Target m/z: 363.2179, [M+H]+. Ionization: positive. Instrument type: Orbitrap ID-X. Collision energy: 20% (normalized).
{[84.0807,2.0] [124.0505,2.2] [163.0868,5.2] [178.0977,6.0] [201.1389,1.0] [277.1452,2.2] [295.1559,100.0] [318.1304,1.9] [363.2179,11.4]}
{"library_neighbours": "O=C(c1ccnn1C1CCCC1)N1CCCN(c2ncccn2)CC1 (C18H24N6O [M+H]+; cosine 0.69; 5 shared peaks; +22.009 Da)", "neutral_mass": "362.2107", "formula": "C22H26N4O", "fragments": "295.1559 C17H19N4O+, 178.0977 C9H12N3O+, 163.0868 C9H11N2O+", "smiles": "O=C(c1ccnn1C1CCCC1)N1CCC(c2c[nH]c3ccccc23)CC1"}
